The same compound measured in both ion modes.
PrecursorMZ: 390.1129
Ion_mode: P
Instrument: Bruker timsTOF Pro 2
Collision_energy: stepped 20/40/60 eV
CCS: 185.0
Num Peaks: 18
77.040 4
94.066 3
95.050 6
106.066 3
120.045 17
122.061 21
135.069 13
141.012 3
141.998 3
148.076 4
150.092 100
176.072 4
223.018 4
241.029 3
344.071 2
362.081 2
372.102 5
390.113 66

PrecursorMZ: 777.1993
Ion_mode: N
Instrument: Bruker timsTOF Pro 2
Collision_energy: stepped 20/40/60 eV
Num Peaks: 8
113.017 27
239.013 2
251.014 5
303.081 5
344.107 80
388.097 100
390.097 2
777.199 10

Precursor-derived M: 389.1056 from 390.1129 as [M+H]+; 389.1033 from 777.1993 as [2M-H]-.
Formula: C18H19N3O5S
Fragments: from the [M+H]+ precursor, 150.092 C9H12NO+, 135.069 C8H9NO+, 122.061 C7H8NO+, 120.045 C7H6NO+, 95.050 C6H7O+
Smiles: CCOc1ccccc1N1CC(C(=O)NCc2nc(C(=O)O)cs2)CC1=O
Name: 2-({[1-(2-ethoxyphenyl)-5-oxopyrrolidin-3-yl]formamido}methyl)-1,3-thiazole-4-carboxylic acid
